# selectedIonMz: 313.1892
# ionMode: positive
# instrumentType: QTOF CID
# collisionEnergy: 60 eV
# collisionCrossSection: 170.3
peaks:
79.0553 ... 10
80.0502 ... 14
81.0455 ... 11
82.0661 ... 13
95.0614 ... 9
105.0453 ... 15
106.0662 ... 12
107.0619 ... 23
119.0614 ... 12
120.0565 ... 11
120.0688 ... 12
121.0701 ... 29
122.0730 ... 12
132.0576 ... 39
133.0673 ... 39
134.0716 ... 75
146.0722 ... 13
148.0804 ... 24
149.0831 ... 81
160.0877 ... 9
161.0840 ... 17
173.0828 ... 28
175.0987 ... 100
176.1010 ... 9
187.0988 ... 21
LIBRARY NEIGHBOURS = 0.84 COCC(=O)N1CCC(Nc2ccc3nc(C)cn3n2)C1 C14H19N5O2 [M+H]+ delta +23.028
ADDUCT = [M+H]+
FORMULA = C15H20N8
SMILES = Cc1cn2nc(NC3CCN(Cc4cnnn4C)C3)ccc2n1
